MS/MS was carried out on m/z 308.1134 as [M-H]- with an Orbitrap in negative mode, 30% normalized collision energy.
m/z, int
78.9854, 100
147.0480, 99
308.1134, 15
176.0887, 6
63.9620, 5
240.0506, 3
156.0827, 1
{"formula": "C13H21F2NO3S", "smiles": "O=C(CS(=O)(=O)C1CCCC1)NC1CCC(F)(F)CC1"}
